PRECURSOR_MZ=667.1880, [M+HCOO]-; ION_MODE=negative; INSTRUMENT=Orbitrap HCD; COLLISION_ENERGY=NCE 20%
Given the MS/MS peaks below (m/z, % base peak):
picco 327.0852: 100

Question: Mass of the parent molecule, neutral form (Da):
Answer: 622.1898
Question: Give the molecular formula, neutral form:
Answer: C29H34O15
Question: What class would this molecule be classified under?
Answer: Isoflavonoid O-glycosides
Question: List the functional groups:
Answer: alcohol; methoxy; glycoside; benzene ring
Question: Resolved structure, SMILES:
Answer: COc1ccc(-c2coc3c(OC)c(OC)cc(OC4OC(CO)C(O)C(O)C4OC4OCC(O)C(O)C4O)c3c2=O)cc1
